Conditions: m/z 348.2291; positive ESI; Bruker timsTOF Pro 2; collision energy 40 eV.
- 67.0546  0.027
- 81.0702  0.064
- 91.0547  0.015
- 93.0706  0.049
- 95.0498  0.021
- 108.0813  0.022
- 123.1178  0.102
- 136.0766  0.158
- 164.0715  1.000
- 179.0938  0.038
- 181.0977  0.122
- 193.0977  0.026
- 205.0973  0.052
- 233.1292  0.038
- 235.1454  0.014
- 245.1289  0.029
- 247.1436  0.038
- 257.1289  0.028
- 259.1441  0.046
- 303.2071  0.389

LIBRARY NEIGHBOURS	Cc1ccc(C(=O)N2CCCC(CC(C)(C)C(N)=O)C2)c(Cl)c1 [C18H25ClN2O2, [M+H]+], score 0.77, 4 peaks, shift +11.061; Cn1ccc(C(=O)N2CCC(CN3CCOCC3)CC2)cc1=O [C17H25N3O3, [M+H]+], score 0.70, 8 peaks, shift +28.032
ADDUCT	[M+H]+
CANDIDATE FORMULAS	C17H34NO4P (-2.1 ppm), C18H34ClNO3 (-2.6 ppm), C19H29N3O3 (+2.7 ppm); 20 CHNOPSFCl formulas within 10 ppm
FORMULA	C19H29N3O3
SMILES	CC(C)c1cc(C(=O)N2CCCC(CC(C)(C)C(N)=O)C2)cc(O)n1
